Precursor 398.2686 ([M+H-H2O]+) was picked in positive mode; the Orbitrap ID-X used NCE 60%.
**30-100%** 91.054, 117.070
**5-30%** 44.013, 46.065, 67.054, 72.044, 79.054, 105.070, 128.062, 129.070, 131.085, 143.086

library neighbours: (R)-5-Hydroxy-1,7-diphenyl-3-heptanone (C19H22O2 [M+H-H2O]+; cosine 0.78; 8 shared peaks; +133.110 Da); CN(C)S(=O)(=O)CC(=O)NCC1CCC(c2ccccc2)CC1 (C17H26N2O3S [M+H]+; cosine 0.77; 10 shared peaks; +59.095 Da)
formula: C25H37NO4
rdbe: 8
name: Bimatoprost
smiles: CCNC(=O)CCCC=CCC1C(O)CC(O)C1C=CC(O)CCc1ccccc1
